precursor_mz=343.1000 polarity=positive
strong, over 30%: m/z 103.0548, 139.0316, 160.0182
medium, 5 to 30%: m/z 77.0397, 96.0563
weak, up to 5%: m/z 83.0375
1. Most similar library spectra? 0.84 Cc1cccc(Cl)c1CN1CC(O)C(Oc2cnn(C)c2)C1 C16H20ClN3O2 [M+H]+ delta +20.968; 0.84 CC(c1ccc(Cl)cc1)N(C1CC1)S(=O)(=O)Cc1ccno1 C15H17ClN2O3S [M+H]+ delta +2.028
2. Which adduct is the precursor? [M+H]+
3. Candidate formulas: C14H19ClN4O2S (+2.9 ppm), C11H14F4N4O4 (-7.0 ppm), C19H19ClN2S (-8.8 ppm); 94 CHNOPSFCl formulas within 10 ppm
4. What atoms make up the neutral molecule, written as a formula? C14H19ClN4O2S
5. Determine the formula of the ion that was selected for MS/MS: C14H20ClN4O2S+
6. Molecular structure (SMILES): CC(c1ccccc1Cl)n1cc(CCS(=O)(=O)N(C)C)nn1
7. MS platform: Bruker timsTOF Pro 2
8. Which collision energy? 40 eV
9. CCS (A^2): 177.7
